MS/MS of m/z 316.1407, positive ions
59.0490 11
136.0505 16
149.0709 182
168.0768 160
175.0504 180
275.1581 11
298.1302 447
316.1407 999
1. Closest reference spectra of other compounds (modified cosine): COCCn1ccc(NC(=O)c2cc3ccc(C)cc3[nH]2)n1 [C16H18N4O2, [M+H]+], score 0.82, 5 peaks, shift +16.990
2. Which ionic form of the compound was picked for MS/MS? [M+H]+
3. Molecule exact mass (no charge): 315.1331
4. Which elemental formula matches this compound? C15H17N5O3
5. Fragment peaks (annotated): 298.1302 C15H16N5O2+, 175.0504 C9H7N2O2+, 168.0768 C7H10N3O2+, 149.0709 C8H9N2O+
6. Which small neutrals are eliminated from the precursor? H2O (water) to 298.1302
7. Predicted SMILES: COCCn1ccc(NC(=O)c2ccc3c(c2)[nH]c(=O)n3C)n1
8. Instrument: Orbitrap ID-X
9. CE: 20% (normalized)
